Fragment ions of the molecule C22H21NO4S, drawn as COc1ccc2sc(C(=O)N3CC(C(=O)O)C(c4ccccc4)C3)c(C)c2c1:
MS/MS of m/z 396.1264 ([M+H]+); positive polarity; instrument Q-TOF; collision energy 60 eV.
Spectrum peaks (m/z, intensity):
strong (>30%): 134.019 [C8H6S+] 162.014 [C9H6OS+] 177.037 [C10H9OS+] 205.032 [C11H9O2S+]
medium (5-30%): 128.063 [C10H8+] 129.070 [C10H9+] 147.027 [C9H7S+]
Collision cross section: 196.4
